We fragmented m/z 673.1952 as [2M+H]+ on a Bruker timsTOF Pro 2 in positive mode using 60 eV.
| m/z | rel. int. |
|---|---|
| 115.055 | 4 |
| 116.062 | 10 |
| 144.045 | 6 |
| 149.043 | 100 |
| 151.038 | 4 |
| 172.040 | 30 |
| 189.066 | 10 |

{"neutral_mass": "336.0932", "formula": "C19H16N2O2S", "smiles": "c1ccc2c(c1)SCCC2NC(=O)c1cc2ccccc2c(=O)[nH]1"}
